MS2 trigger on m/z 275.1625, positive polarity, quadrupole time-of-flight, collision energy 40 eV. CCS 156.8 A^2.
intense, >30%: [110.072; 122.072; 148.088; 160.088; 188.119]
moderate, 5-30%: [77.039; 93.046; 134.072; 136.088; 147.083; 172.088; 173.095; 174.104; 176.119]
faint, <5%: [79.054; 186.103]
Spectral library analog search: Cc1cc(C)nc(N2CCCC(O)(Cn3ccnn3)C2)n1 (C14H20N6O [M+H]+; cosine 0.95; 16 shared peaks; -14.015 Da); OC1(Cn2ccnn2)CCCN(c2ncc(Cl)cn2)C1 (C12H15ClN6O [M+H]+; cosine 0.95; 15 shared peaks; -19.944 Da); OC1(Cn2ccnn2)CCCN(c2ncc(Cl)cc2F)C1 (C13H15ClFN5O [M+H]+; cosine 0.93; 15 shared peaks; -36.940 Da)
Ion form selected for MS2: [M+H]+
What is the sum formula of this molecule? C13H18N6O
Unsaturation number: 8
Suggested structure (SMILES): c1cc(C)nc(N2CCCC(O)(Cn3ccnn3)C2)n1
Proper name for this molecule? 1-(4-methylpyrimidin-2-yl)-3-[(1H-1,2,3-triazol-1-yl)methyl]piperidin-3-ol
